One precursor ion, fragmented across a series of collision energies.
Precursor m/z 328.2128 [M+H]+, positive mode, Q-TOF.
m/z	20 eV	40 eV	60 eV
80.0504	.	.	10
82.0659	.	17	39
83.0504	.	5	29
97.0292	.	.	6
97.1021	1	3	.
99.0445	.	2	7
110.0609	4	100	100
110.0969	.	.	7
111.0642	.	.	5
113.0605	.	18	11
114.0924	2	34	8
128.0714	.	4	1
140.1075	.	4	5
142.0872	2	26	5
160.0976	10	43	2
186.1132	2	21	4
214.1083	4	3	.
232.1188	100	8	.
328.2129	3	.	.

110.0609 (C6H8NO+) becomes the base peak at high energy, while 232.1188 (C10H18NO5+) holds that role at low energy.
Fragment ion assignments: 232.1188 C10H18NO5+, 186.1132 C9H16NO3+, 160.0976 C7H14NO3+, 142.0872 C7H12NO2+, 114.0924 C6H12NO+, 113.0605 C6H9O2+, 110.0609 C6H8NO+, 83.0504 C5H7O+. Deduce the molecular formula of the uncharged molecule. C17H29NO5. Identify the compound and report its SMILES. COCC1(C(=O)O)CCN(C(=O)C(C)OC2CCCCCC2)C1. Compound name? 1-[2-(cycloheptyloxy)propanoyl]-3-(methoxymethyl)pyrrolidine-3-carboxylic acid.
